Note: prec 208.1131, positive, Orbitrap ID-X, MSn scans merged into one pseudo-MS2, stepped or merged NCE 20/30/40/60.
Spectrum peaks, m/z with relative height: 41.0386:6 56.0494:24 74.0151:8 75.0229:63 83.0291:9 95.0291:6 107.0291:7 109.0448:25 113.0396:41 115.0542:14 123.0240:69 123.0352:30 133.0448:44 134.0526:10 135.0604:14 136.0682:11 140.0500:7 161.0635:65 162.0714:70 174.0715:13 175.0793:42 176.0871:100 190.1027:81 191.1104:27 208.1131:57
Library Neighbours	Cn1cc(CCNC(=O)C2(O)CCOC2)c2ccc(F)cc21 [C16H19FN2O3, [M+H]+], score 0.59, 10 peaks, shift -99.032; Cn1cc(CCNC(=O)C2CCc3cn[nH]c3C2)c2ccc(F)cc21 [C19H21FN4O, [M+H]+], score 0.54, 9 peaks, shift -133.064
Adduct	[M+H]+
Formula	C12H14FNO
Fragments	190.1027 C12H13FN+, 176.0871 C11H11FN+, 162.0714 C10H9FN+, 161.0635 C10H8FN+, 75.0229 C6H3+
Diagnostic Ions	109.0448 = fluorobenzyl
Smiles	CCC(=NO)C(C)=Cc1ccc(F)cc1
